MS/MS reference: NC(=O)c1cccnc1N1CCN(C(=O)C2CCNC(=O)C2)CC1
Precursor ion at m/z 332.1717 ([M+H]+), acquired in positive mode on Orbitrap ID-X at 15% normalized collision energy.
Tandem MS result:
126.0548 = 4 C6H8NO2+
172.0869 = 4 C10H10N3+
190.0975 = 7 C10H12N3O+
207.1241 = 18 C10H15N4O+
315.1454 = 6 C16H19N4O3+
332.1718 = 100 C16H22N5O3+
